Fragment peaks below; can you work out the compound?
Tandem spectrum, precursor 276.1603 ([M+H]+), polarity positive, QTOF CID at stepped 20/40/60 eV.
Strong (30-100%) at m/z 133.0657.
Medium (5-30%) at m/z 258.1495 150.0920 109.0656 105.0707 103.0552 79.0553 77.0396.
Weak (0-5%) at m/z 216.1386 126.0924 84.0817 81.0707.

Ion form [M+H]+; neutral M computed as 276.1603 - 1.0073 = 275.1530.
Mass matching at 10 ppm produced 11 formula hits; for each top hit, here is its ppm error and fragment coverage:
C9H21N7OS +0.7 ppm, 45%
C16H21NO3 +3.2 ppm, 100%
C10H22N5O2P +6.9 ppm, 47%
C9H18FN7O2 +8.8 ppm, 47%
Most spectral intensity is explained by C16H21NO3; it sits at +3.2 ppm with RDBE 7.
MS2 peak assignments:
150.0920 C9H12NO+, loss of C7H10O2
133.0657 C9H9O+, loss of C7H13NO2
109.0656 C7H9O+, loss of C9H13NO2
105.0707 C8H9+, loss of C8H13NO3
103.0552 C8H7+, loss of C8H15NO3
79.0553 C6H7+, loss of C10H15NO3
77.0396 C6H5+, loss of C10H17NO3; phenyl
Assign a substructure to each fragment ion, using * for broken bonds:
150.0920 *NC(=O)c1ccc(CC)cc1
133.0657 *C(=O)c1ccc(CC)cc1
109.0656 *C(=O)CC1(*)CCCC1
105.0707 *c1ccc(CC)cc1
Spectrum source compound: c1(CC)ccc(C(=O)NC2(CC(=O)O)CCCC2)cc1, C16H21NO3.
